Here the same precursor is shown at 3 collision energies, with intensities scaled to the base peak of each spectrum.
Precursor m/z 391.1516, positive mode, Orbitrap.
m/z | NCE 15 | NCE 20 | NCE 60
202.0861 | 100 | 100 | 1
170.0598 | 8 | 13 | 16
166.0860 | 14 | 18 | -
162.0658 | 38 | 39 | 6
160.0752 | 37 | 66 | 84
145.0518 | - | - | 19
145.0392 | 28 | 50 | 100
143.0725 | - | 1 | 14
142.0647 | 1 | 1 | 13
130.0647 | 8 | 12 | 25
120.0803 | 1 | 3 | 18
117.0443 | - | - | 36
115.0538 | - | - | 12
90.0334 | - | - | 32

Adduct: [M+H]+
Fragments: 202.0861 C12H12NO2+, 170.0598 C11H8NO+, 166.0860 C9H12NO2+, 160.0752 C10H10NO+, 143.0725 C10H9N+, 142.0647 C10H8N+, 130.0647 C9H8N+, 115.0538 C9H7+
Formula: C20H18N6O3
Smiles: COC(=O)C(Cc1c[nH]c2ccccc12)NC(=O)c1ccccc1-n1cnnn1
